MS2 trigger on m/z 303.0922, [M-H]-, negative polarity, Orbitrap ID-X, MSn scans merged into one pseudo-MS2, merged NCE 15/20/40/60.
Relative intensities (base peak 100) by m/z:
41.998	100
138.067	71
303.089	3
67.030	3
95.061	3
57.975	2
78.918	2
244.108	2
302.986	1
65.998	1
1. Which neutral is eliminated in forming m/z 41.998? C13H15N3OS
2. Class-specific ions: 41.998 = cyanate
3. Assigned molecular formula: C14H16N4O2S
4. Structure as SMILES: CCn1cc(C(=O)NC(=S)Nc2cccc(OC)c2)cn1
5. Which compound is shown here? 1-ethyl-N-[(3-methoxyphenyl)carbamothioyl]-1H-pyrazole-4-carboxamide
